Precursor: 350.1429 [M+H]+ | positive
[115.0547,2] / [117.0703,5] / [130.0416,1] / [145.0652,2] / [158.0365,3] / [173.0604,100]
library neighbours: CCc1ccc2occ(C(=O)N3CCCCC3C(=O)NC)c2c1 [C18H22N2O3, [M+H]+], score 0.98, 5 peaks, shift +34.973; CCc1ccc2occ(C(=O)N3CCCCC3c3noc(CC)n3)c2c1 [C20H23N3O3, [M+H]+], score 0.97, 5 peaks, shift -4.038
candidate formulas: C20H25Cl2N (-2.2 ppm), C18H23NO4S (+2.4 ppm), C15H22ClF2N3O2 (-3.5 ppm); 65 CHNOPSFCl formulas within 10 ppm
formula: C18H23NO4S
precursor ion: C18H24NO4S+
fragments: 173.0604 C11H9O2+, 117.0703 C9H9+
smiles: C1(S(C)(=O)=O)CCCC1N(C)C(=O)c1c(CC)oc2ccccc12
instrument: Bruker timsTOF Pro 2
collision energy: 40 eV
ccs: 176.5
